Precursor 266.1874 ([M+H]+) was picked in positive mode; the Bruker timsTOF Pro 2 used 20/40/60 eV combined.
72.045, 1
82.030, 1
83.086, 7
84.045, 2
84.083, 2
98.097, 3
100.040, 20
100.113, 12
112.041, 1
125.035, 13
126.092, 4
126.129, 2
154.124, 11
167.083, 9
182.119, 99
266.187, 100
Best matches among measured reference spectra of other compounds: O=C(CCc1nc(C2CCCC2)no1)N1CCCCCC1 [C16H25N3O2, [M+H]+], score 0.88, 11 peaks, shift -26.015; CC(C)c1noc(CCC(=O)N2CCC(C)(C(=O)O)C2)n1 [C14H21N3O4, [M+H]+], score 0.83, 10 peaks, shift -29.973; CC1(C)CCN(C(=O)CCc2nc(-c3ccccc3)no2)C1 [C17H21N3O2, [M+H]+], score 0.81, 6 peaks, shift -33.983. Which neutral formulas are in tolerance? C7H23N9S (+1.5 ppm), C13H28ClNO2 (-2.8 ppm), C14H23N3O2 (+4.1 ppm), C9H24ClN7 (+7.4 ppm); 9 CHNOPSFCl formulas within 10 ppm. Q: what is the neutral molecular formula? C14H23N3O2. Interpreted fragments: 154.124 C9H16NO+, 125.035 C5H5N2O2+, 100.113 C6H14N+. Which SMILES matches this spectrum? CC(C)c1noc(CCC(=O)N2CCC(C)(C)C2)n1.
